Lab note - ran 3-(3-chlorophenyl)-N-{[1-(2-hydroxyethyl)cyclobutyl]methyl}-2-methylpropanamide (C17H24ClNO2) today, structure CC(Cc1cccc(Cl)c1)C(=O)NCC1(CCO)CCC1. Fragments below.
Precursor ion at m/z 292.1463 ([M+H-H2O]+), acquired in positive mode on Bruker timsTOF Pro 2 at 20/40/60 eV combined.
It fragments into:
mzs = [84.0804,95.0854,112.1125,125.0158,153.0468,154.0543,181.0411,198.0687,292.1456];
intensities = [0.02,0.11,0.07,1.00,0.21,0.02,0.10,0.02,0.58];
